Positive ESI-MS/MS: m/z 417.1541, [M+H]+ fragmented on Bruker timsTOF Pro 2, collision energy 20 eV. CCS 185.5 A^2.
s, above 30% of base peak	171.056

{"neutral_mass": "416.1460", "formula": "C21H19F3N4O2", "fragments": "171.056 C10H7N2O+", "smiles": "CN(Cc1ccc(C(=O)NCC(F)(F)F)cc1)C(=O)c1ccccc1-n1cccn1"}
